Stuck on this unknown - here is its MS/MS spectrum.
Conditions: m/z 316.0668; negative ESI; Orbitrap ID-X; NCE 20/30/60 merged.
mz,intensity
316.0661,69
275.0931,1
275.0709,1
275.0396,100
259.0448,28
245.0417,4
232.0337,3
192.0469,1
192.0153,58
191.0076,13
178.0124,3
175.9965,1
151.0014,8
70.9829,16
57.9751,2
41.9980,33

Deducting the [M-H]- adduct from the precursor gives 316.0668 + 1.0073 = 317.0741 Da.
Exam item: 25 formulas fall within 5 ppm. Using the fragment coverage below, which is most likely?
C13H14ClF2N3O2 -0.6 ppm, 87%
C10H17F2NO6S -1.2 ppm, 66%
C14H12FN5OS -1.8 ppm, 99%
C8H20ClN5O2S2 -1.9 ppm, 94%
C8H11F4N5O4 -2.0 ppm, 71%
In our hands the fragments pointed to C14H12FN5OS: -1.8 ppm, RDBE 11.
Fragment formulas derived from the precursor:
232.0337 C11H7FN3S-, loss of C3H4N2O
192.0153 C9H5FN2S-, loss of C5H6N3O
191.0076 C9H4FN2S-, loss of C5H7N3O
178.0124 C9H5FNS-, loss of C5H6N4O
Fragments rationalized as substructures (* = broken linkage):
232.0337 *C(C)=NNc1nc(-c2ccc(F)cc2)cs1
192.0153 *Nc1nc(-c2ccc(F)cc2)cs1
191.0076 *Nc1nc(-c2ccc(F)cc2)cs1
178.0124 *c1nc(-c2ccc(F)cc2)cs1
Into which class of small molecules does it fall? Organoheterocyclic compounds > Azoles > Thiazoles
Result: N-[4-(4-Fluoro-phenyl)-3H-thiazol-2-ylidene]-N'-[1-(4-methyl-furazan-3-yl)-ethylidene]-hydrazine | C14H12FN5OS | CC(=NNc1nc(-c2ccc(F)cc2)cs1)c1nonc1C
